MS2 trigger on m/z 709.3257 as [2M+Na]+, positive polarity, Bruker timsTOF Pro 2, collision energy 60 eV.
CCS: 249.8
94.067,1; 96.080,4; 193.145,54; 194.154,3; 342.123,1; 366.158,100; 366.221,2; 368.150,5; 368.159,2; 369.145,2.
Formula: C14H25N5O3S
Precursor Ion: C28H50N10NaO6S2+
Fragments: 193.145 C10H17N4+; 96.080 C6H10N+
Smiles: CCn1ncnc1CN1CCCC(S(=O)(=O)N2CCOCC2)C1
